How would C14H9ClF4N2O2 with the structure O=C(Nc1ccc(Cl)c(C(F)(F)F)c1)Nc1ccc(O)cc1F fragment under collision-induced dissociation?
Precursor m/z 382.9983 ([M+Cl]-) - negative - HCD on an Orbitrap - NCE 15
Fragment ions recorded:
strong (>30%): 347.0215 [C14H8ClF4N2O2-] 327.0153 [C14H7ClF3N2O2-]
medium (5-30%): 152.0147
